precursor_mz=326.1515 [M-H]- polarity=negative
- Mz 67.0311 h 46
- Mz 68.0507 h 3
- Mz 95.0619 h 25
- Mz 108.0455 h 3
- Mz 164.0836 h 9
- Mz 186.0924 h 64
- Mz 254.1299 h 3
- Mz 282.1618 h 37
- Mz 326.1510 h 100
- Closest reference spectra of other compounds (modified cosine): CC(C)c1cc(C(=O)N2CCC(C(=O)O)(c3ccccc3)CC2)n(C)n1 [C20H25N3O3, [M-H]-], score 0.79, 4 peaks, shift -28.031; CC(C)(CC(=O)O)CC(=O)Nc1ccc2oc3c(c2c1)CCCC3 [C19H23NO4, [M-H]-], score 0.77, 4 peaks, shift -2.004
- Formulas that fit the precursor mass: C18H21N3O3 (+1.5 ppm), C12H27Cl2N5O (-1.5 ppm), C13H30ClN3S2 (+5.5 ppm), C11H26FN5OS2 (+7.6 ppm); 36 CHNOPSFCl formulas within 10 ppm
- From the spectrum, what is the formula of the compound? C18H21N3O3
- Which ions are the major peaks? 282.1618 C17H20N3O-, 186.0924 C12H12NO-, 164.0836 C8H10N3O-, 95.0619 C5H7N2-, 67.0311 C3H3N2-
- What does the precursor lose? CO2 (carbon dioxide) to 282.1618
- What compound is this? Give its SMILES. CCn1nccc1C(=O)N1CCC(c2ccccc2C(=O)O)CC1
- Instrument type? Bruker timsTOF Pro 2
- Collision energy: stepped 20/40/60 eV
- CCS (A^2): 181.8
